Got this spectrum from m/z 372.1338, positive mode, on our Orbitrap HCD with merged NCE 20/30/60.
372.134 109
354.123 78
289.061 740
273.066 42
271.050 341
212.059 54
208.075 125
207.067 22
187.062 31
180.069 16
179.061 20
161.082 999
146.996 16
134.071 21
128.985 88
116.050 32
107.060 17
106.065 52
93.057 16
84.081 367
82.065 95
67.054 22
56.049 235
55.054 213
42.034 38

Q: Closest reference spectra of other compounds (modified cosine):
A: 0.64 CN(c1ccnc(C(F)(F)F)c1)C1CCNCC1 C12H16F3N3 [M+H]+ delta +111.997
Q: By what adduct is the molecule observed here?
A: [M+H]+
Q: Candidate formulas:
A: C17H18ClN7O (+1.0 ppm), C15H14FN9O2 (+2.9 ppm), C15H17N9OS (-3.1 ppm), C15H28ClFNO2PS (+3.9 ppm); 48 CHNOPSFCl formulas within 5 ppm
Q: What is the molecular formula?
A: C17H18ClN7O
Q: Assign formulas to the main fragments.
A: 289.061 C12H10ClN6O+, 271.050 C12H8ClN6+, 161.082 C8H9N4+, 84.081 C5H10N+, 56.049 C3H6N+
Q: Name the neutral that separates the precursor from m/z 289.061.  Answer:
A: C5H9N
Q: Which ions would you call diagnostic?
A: 84.081 = tetrahydropyridinium (piperidine type)
Q: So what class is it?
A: Carboxylic acid derivatives
Q: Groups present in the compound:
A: amide; secondary amine; pyridine; piperidine; pyrazole; aryl chloride
Q: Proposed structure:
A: O=C(Nc1cn[nH]c1-c1ccccn1)c1nn(C2CCNCC2)cc1Cl
